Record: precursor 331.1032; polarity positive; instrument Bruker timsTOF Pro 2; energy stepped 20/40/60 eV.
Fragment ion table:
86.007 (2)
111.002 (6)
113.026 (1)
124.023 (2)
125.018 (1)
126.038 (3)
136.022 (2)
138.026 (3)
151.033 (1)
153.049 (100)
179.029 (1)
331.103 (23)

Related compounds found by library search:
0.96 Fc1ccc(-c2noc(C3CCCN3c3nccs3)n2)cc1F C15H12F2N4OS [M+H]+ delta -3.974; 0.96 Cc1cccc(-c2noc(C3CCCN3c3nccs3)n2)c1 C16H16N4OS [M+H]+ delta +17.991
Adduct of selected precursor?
[M+H]+
Anyone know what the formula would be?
C16H15FN4OS
Resolved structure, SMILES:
Fc1cccc(Cc2noc(C3CCCN3c3nccs3)n2)c1
